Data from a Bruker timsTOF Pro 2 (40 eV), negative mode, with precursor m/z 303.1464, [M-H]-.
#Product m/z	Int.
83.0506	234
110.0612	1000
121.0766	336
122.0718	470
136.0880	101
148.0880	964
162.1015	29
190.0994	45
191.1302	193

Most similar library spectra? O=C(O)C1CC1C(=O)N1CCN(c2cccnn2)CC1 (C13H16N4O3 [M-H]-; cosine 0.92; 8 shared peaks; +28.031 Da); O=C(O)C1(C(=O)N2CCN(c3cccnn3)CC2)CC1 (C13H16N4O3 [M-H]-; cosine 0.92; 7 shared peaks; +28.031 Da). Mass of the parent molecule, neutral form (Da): 304.1535. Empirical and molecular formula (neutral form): C15H20N4O3. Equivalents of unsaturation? 8. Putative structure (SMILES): Cc1cc(N2CCN(C(=O)C3CC3C(=O)O)CC2)nc(C)n1.
